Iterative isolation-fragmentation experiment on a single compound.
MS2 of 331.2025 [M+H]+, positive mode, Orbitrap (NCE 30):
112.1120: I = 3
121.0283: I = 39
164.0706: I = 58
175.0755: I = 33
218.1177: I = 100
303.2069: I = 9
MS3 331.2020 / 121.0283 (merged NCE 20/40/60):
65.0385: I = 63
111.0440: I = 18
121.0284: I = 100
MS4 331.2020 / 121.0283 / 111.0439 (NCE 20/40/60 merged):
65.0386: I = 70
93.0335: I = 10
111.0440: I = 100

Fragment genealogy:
C19H27N2O3+, minus C12H22N2O gives C7H5O2+
formula: C19H26N2O3
smiles: CC(C)CC1C(=O)NCCN1C(=O)c1ccc(OCC2CC2)cc1
